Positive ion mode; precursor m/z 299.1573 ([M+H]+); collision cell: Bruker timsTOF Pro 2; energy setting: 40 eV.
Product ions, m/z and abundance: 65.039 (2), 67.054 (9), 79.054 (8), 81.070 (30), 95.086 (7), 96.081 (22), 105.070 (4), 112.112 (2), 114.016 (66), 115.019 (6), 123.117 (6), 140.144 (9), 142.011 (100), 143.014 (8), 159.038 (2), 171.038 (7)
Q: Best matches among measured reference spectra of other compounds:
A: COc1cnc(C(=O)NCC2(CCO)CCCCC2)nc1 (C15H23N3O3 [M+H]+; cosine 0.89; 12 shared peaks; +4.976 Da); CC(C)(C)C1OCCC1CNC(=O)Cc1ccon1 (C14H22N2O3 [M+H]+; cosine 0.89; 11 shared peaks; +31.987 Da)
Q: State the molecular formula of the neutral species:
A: C15H20F2N2O2
Q: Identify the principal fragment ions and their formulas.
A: 171.038 C7H5F2N2O+, 142.011 C6H2F2NO+, 140.144 C9H18N+, 114.016 C5H2F2N+, 96.081 C6H10N+, 81.070 C6H9+, 79.054 C6H7+, 67.054 C5H7+
Q: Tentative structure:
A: CC(C)CC1(CO)CCCN1C(=O)c1ncc(F)cc1F
